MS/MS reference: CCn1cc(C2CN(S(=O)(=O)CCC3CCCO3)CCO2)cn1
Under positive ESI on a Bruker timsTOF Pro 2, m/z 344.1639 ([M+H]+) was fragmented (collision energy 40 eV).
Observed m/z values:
(79.055 0.065)
(81.071 0.242)
(97.066 0.150)
(97.077 0.044)
(107.061 0.048)
(109.077 0.066)
(120.996 0.047)
(121.076 0.062)
(123.093 0.067)
(125.072 0.114)
(137.095 0.031)
(139.088 0.027)
(150.103 1.000)
(163.043 0.032)
(180.114 0.041)
(181.122 0.491)
